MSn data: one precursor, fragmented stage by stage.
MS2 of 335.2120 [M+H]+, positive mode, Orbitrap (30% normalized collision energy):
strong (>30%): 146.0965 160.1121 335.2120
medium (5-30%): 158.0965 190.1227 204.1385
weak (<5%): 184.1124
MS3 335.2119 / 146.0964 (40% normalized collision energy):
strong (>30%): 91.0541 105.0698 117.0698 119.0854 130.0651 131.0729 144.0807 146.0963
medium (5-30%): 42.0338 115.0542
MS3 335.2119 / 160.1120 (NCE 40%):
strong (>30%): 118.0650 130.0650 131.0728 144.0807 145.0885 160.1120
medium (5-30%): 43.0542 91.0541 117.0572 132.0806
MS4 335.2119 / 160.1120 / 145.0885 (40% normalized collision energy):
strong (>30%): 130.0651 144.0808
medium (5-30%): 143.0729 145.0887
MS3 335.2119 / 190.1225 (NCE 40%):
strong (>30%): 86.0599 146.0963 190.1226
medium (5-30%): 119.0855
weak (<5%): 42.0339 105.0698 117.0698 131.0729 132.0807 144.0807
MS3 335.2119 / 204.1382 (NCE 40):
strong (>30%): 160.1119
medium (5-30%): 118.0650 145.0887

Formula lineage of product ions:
C22H27N2O+, minus C12H15NO gives C10H12N+
C22H27N2O+, minus C11H13NO gives C11H14N+, minus CH3 gives C10H11N+
C22H27N2O+, minus C10H11N gives C12H16NO+
C22H27N2O+, minus C9H9N gives C13H18NO+
- what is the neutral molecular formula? C22H26N2O
- Compound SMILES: Cc1c(C)n(CC(O)CN2CCc3ccccc3C2)c2ccccc12
- Which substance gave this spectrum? 1-(3,4-dihydro-2(1H)-isoquinolinyl)-3-(2,3-dimethyl-1H-indol-1-yl)-2-propanol
